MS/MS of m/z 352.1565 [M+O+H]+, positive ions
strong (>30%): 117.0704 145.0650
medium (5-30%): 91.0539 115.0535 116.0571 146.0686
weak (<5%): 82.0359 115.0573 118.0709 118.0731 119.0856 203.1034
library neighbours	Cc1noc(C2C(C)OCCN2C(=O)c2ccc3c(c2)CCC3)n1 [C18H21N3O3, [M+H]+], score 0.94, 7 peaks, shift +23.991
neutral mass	335.1555
candidate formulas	C15H23F2NO5 (-0.4 ppm), C11H22FN7O2S (+1.0 ppm), C9H24F2N5O4P (+2.7 ppm), C18H25NO3S (-3.6 ppm), C16H19F2N5O (-4.3 ppm); 39 CHNOPSFCl formulas within 10 ppm
formula	C18H25NO3S
fragments	145.0650 C10H9O+; 117.0704 C9H9+; 91.0539 C7H7+
name	N-[cyclobutyl(phenyl)methyl]-2-[1-(methanesulfonylmethyl)cyclopropyl]acetamide
smiles	C1CCC1C(NC(=O)CC1(CS(C)(=O)=O)CC1)c1ccccc1
instrument	Bruker timsTOF Pro 2
collision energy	20/40/60 eV combined
ccs	185.1
